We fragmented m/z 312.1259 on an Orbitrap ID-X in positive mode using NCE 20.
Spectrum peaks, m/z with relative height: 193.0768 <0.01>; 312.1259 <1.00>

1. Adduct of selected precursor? [M+H]+
2. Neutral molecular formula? C18H18ClN3
3. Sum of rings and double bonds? 11
4. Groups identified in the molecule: nitrile; benzene ring; pyridine; aryl chloride
5. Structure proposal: CCC1CCc2nc(N)c(C#N)c(-c3ccccc3Cl)c2C1
